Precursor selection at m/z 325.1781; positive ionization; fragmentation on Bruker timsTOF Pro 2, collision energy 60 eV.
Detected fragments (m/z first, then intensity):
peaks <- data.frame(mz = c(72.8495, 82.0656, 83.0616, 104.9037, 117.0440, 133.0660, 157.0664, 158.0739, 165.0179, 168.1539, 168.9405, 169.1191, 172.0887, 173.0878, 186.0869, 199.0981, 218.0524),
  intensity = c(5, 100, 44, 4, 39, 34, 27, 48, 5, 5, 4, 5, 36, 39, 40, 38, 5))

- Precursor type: [M+H]+
- What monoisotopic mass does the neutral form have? 324.1699
- PRECURSOR_FORMULA: C17H21N6O+
- Determine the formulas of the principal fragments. 199.0981 C11H11N4+; 186.0869 C10H10N4+; 117.0440 C7H5N2+; 83.0616 C4H7N2+; 82.0656 C5H8N+
- Any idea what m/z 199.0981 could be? C11H11N4+
- m/z 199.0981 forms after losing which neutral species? C6H10N2O
- Which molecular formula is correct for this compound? C17H20N6O
- Number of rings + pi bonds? 11
- List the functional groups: tertiary amine; aniline nitrogen; nitrile; pyridine; piperazine
- Structural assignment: Cc1ccc(C#N)c(N2CCN(C)C(c3nc(C4CC4)no3)C2)n1
